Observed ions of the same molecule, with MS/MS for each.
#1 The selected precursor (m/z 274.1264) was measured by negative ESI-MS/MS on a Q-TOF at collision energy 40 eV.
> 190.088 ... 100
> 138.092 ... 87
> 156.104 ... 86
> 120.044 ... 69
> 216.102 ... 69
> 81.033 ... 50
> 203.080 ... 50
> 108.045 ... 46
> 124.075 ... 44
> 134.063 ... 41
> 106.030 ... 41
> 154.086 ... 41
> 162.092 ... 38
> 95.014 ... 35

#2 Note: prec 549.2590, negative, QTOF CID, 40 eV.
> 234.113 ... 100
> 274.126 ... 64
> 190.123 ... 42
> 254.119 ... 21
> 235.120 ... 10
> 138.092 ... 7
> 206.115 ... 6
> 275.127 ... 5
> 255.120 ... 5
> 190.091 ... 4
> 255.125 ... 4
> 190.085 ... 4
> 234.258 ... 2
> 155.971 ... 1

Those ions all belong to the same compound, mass 275.1337 from 274.1264 as [M-H]-, 275.1331 from 549.2590 as [2M-H]-.
1. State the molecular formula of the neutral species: C13H19F2NO3
2. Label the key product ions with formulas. from the [2M-H]- precursor, 274.126 C13H18F2NO3-, 254.119 C13H17FNO3-, 234.113 C13H16NO3-, 190.123 C12H16NO-, 138.092 C8H12NO-
3. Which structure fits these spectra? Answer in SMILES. CC1C(C(=O)N2CCCC(CCC(=O)O)C2)C1(F)F
